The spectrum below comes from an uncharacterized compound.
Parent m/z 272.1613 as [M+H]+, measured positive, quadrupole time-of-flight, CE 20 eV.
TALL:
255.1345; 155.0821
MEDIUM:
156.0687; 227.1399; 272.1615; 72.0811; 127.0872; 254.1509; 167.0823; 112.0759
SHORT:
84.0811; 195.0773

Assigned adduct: [M+H]+. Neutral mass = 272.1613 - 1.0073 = 271.1540 Da.
For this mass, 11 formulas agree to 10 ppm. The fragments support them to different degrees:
C12H21N3O4 +3.0 ppm, 92%
C10H23F2N3OS +3.8 ppm, 64%
C7H22ClN7O2 +6.2 ppm, 56%
Unlike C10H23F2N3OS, C12H21N3O4 can explain m/z 155.0821, namely as C7H11N2O2+.
Going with C12H21N3O4 here - most fragments fit it, +3.0 ppm off, RDBE 4.
Working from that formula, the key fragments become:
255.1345 C12H19N2O4+, loss of ammonia (H3N)
227.1399 C11H19N2O3+, loss of formamide (or NH3 + CO) (CH3NO)
155.0821 C7H11N2O2+, loss of C5H11NO2
127.0872 C6H11N2O+, loss of C6H11NO3
72.0811 C4H10N+, loss of C8H12N2O4
Observed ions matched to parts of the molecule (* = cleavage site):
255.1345 *C(=O)N1CCCC(C(=O)N(CC(=O)O)C(C)C)C1
227.1399 *N1CCCC(C(=O)N(CC(=O)O)C(C)C)C1
155.0821 *C(=O)C1CCCN(C(N)=O)C1
127.0872 *C1CCCN(C(N)=O)C1
It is 2-[1-(1-carbamoylpiperidin-3-yl)-N-(propan-2-yl)formamido]acetic acid, C12H21N3O4; SMILES string CC(C)N(CC(=O)O)C(=O)C1CCCN(C(N)=O)C1.
